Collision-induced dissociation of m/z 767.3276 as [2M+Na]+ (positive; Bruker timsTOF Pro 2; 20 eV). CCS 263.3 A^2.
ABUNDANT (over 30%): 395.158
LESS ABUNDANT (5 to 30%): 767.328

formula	C20H24N2O5
fragments	395.158 C20H24N2NaO5+
